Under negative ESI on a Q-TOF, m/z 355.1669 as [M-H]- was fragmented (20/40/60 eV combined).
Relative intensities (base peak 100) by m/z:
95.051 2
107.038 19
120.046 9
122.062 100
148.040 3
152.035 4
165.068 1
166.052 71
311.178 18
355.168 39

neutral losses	CO2 (carbon dioxide) to 311.178
formula	C20H24N2O4
groups	ester, amide, benzene ring, pyridine
smiles	Cc1cc(C)c(CCNC(=O)COC(=O)c2ccc(C)[nH]c2=O)c(C)c1
name	{[2-(2,4,6-trimethylphenyl)ethyl]carbamoyl}methyl 6-methyl-2-oxo-1,2-dihydropyridine-3-carboxylate
